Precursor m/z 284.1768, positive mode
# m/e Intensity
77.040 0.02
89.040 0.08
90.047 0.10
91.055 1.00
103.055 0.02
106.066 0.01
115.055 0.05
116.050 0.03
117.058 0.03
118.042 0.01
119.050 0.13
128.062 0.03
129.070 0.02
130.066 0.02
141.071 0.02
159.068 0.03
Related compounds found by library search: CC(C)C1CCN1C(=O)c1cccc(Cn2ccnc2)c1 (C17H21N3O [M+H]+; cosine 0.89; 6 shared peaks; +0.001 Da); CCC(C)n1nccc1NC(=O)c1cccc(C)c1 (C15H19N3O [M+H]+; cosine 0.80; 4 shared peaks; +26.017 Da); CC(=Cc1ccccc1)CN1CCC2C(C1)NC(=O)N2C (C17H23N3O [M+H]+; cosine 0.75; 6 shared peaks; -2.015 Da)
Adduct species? [M+H]+
Elemental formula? C17H21N3O
Any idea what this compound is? N-(cyclopropylmethyl)-3-[(3,5-dimethyl-1H-pyrazol-1-yl)methyl]benzamide
Top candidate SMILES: Cc1cc(C)n(Cc2cccc(C(=O)NCC3CC3)c2)n1
MS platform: Bruker timsTOF Pro 2
Which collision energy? 60 eV
